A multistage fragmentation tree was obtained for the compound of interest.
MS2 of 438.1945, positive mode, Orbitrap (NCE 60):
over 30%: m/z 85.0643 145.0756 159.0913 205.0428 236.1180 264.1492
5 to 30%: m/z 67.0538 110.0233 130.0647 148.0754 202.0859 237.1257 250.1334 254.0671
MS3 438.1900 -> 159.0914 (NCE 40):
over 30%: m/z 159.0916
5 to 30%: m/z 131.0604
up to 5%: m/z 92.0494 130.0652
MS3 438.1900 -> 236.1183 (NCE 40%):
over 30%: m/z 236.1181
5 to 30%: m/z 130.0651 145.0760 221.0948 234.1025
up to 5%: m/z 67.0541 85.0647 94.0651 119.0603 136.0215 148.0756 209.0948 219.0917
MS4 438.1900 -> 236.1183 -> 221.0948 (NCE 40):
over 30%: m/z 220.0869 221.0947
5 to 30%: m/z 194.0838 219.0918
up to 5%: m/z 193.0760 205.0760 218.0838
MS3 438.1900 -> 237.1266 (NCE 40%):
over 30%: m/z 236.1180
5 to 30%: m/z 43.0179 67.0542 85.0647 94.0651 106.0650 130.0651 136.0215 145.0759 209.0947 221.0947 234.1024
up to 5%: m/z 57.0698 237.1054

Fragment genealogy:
C23H28N5O2S+ -(C13H17N3O2S)-> C10H11N2+
C23H28N5O2S+ -(C8H14N2O2S)-> C15H14N3+ -(CH3)-> C14H11N3+
{"adduct": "[M+H]+", "formula": "C23H27N5O2S", "class": "Sulfanilides", "smiles": "CCCn1c(CCc2cccc(NS(=O)(=O)c3cnn(CC)c3)c2)nc2ccccc21", "name": "1-ETHYL-N-{3-[2-(1-PROPYL-1H-1,3-BENZODIAZOL-2-YL)ETHYL]PHENYL}-1H-PYRAZOLE-4-SULFONAMIDE"}
